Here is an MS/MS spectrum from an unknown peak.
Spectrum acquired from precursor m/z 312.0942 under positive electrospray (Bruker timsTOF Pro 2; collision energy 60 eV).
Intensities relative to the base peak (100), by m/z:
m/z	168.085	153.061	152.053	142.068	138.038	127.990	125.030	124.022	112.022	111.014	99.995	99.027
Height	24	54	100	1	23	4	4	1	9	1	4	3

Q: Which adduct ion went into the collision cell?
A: [M+H]+
Q: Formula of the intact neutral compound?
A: C14H18ClN3OS
Q: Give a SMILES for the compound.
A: CC(NC(=O)c1cc(Cl)c[nH]1)c1nc(C(C)(C)C)cs1
